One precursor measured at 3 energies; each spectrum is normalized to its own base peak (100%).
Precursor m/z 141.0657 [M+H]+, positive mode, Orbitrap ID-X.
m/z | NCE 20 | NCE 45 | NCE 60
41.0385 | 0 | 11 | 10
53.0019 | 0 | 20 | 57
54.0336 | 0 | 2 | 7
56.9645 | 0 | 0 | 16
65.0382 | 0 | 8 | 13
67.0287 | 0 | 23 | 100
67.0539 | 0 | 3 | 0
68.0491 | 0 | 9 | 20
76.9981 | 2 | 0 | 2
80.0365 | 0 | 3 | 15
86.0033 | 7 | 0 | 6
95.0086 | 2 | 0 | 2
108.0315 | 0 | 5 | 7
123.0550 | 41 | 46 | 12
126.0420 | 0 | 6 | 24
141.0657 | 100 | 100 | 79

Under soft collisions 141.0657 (C6H9N2O2+) leads; under hard collisions 67.0287 (C3H3N2+) leads.
Fragments	126.0420 C5H6N2O2+, 123.0550 C6H7N2O+, 80.0365 C4H4N2+, 67.0287 C3H3N2+
Formula	C6H8N2O2
Smiles	CCc1cc(C(=O)O)n[nH]1
